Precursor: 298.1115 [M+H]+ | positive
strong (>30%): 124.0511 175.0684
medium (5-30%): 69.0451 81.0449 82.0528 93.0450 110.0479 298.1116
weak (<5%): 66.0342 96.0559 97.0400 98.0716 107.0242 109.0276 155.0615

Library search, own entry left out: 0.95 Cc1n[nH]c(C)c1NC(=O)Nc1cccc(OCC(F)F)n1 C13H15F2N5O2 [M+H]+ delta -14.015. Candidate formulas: C7H16F5N5S (-1.5 ppm), C12H13F2N5O2 (+1.7 ppm), C15H15N5S (-2.0 ppm); 30 CHNOPSFCl formulas within 10 ppm. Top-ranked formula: C12H13F2N5O2. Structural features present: urea; pyridine; pyrazole. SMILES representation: Cn1cc(NC(=O)Nc2cccc(OCC(F)F)n2)cn1. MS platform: Bruker timsTOF Pro 2. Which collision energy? 20/40/60 eV combined. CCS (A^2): 163.3.
